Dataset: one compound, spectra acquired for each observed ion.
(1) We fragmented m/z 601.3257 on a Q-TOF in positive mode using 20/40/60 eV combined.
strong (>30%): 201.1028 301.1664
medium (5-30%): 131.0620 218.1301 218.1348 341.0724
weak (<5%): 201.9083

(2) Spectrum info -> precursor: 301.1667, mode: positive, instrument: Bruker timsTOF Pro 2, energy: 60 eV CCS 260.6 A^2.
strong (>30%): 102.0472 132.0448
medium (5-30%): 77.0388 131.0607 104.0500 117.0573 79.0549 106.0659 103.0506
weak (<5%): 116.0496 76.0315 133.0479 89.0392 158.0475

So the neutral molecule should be 300.1592 from 601.3257 as [2M+H]+, 300.1594 from 301.1667 as [M+H]+.
Q: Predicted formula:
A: C16H20N4O2
Q: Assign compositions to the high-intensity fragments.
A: from the [M+H]+ precursor, 132.0448 C8H6NO+, 131.0607 C8H7N2+, 117.0573 C8H7N+, 104.0500 C7H6N+, 77.0388 C6H5+
Q: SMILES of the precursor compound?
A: C1CC1NC(=O)NC(c1ccccc1)c1noc(CCC)n1
